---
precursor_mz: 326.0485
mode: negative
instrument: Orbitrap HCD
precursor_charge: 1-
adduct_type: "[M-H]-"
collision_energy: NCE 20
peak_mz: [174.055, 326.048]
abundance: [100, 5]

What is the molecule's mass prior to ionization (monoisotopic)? 327.0565. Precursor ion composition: C17H12NO4S-. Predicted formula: C17H13NO4S. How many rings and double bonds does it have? 12. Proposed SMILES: Cn1c(=O)c(Sc2ccccc2C(=O)O)c(O)c2ccccc21.
